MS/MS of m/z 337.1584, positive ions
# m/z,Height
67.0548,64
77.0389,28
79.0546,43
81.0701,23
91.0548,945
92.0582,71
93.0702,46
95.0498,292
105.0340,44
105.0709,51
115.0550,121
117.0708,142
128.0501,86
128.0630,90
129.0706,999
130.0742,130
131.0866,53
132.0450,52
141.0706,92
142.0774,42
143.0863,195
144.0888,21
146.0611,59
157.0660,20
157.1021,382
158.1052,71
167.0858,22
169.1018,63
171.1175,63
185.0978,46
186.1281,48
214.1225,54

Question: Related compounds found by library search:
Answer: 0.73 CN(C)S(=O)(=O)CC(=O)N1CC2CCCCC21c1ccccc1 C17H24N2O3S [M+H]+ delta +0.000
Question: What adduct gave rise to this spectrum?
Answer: [M+H]+
Question: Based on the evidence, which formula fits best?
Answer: C17H24N2O3S
Question: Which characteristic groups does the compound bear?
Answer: sulfone; urea; benzene ring; pyrrolidine
Question: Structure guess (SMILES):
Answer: CS(=O)(=O)CCNC(=O)N1CC(c2ccccc2)C2(CCC2)C1
Question: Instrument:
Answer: Bruker timsTOF Pro 2
Question: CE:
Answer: 40 eV
Question: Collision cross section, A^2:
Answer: 180.6
